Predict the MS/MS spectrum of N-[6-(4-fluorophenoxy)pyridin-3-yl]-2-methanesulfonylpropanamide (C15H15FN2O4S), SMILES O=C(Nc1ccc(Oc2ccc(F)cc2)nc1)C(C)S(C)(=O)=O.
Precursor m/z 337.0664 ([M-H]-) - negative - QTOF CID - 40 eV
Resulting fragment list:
63.963=5; 78.987=76; 91.994=28; 107.017=100; 108.033=8
203.063=6; 229.042=3; 257.074=5
CCS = 181.8
